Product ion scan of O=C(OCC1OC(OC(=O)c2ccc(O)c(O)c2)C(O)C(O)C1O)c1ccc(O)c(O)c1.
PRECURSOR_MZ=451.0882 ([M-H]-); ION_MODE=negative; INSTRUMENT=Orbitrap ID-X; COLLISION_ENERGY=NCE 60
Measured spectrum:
71.0135:2 [C3H3O2-]  108.0215:3 [C6H4O2-]  109.0293:100 [C6H5O2-]  153.0192:56 [C7H5O4-]
